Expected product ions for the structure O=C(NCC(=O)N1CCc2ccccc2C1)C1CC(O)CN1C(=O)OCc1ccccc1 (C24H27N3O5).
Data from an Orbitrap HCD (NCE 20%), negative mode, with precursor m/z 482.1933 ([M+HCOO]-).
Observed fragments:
mz,intensity,formula
44.9977,48,CHO2-
84.0086,11,C3H2NO2-
112.0399,5,C5H6NO2-
243.1132,20,C14H15N2O2-
310.1194,3,C17H16N3O3-
328.1299,100,C17H18N3O4-
